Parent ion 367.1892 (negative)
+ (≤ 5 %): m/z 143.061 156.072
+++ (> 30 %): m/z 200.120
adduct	[M-H]-
formula	C19H24N6O2
fragments	200.120 C12H14N3-
rdbe	11
smiles	COCCn1cc(NC(=O)N2CCC(c3c[nH]c4ncccc34)CC2)cn1
instrument	Bruker timsTOF Pro 2
collision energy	40 eV
ccs	189.3
